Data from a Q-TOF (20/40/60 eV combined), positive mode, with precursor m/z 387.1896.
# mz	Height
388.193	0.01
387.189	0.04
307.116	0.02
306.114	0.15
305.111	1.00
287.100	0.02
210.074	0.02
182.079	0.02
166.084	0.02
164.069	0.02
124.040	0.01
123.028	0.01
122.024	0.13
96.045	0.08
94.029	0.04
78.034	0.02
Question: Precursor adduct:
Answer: [M+H]+
Question: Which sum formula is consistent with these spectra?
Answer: C19H25F3N2O3
Question: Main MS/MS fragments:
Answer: 305.111 C13H16F3N2O3+
Question: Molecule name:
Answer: 1-[2-(cyclohexyloxy)pyridine-4-carbonyl]-4-(trifluoromethyl)azepan-4-ol
Question: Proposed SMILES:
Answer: O=C(c1ccnc(OC2CCCCC2)c1)N1CCCC(O)(C(F)(F)F)CC1
